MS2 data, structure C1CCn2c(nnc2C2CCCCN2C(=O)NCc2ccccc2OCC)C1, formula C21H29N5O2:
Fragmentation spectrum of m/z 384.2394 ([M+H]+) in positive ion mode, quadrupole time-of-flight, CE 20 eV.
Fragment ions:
BEGIN PEAKS
* 84.082|6 (C5H10N+)
* 124.088|76 (C6H10N3+)
* 207.161|100 (C11H19N4+)
* 233.140|4 (C12H17N4O+)
* 384.240|83 (C21H30N5O2+)
END PEAKS
Collision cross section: 189.6
